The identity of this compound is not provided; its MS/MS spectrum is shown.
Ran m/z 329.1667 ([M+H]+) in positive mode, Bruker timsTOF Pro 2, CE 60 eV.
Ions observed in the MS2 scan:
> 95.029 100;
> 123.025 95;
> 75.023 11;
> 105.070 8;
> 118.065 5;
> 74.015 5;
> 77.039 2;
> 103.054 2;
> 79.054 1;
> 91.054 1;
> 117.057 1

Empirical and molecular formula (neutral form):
C19H21FN2O2
Structure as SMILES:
O=C(NCc1ccccc1CN1CCOCC1)c1ccc(F)cc1
